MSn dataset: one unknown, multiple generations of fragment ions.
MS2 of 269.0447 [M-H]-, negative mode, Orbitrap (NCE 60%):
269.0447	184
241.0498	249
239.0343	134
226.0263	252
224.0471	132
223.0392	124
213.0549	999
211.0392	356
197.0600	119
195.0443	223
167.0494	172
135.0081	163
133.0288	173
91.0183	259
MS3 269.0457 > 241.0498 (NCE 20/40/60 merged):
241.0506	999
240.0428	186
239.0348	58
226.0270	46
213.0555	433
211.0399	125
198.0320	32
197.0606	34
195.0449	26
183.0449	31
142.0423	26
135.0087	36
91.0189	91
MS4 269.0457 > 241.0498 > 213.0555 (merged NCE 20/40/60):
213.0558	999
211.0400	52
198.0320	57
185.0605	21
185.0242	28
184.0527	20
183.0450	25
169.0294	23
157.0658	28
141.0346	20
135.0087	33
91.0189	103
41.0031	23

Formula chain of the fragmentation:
C15H9O5- -(CO)-> C14H9O4- -(CO)-> C13H9O3-
1. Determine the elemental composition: C15H10O5
2. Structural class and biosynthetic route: Shikimates and Phenylpropanoids > Isoflavonoids > Isoflavones
3. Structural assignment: O=c1c(-c2ccc(O)c(O)c2)coc2cc(O)ccc12
4. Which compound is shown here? 3',4',7-Trihydroxyisoflavone
5. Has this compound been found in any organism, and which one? Streptomyces avermitilis, Dalbergia odorifera, Streptomyces cavourensis, Streptomyces bacillaris, among others
